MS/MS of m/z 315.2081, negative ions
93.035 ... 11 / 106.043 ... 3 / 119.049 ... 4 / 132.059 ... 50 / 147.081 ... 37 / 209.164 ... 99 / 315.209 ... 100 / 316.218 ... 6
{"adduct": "[M-H]-", "formula": "C19H28N2O2", "rdbe": "7", "smiles": "CC1CCCN(CCNC(=O)C2(Cc3ccc(O)cc3)CC2)C1", "instrument": "Bruker timsTOF Pro 2", "collision_energy": "40 eV", "ccs": "178.2"}
